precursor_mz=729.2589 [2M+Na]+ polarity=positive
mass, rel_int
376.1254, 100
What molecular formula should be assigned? C17H18F3N3O2
Which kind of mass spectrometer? Bruker timsTOF Pro 2
CE: stepped 20/40/60 eV
Collision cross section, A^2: 255.2
